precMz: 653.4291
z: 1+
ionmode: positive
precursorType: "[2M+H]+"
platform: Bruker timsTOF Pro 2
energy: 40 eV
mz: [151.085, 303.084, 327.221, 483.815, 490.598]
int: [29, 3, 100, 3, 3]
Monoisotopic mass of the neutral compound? 326.2107
Formula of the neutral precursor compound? C19H26N4O
Identify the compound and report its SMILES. Cc1c(C(=O)N2Cc3ccccc3N(C)CC2C)cnn1C(C)C
Name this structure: (3S)-1,3-dimethyl-4-[5-methyl-1-(propan-2-yl)-1H-pyrazole-4-carbonyl]-2,3,4,5-tetrahydro-1H-1,4-benzodiazepine
